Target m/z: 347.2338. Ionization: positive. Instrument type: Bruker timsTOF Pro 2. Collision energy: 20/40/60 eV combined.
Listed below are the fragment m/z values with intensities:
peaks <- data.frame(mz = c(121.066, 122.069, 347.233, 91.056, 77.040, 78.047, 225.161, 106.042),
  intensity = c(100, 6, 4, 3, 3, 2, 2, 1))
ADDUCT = [M+H]+
FORMULA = C20H30N2O3
NAME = 1-[(4-methoxyphenyl)methyl]-4-(2-methyloxane-4-carbonyl)-1,4-diazepane
SMILES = COc1ccc(CN2CCCN(C(=O)C3CCOC(C)C3)CC2)cc1
